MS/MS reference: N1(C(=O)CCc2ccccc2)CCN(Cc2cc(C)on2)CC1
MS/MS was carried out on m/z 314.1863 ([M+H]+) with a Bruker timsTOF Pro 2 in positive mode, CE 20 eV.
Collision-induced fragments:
'99.092','6'
'105.070','3'
'176.108','2'
'182.129','100'
'231.150','12'
'271.145','5'
'314.187','44'
Collision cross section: 172.7
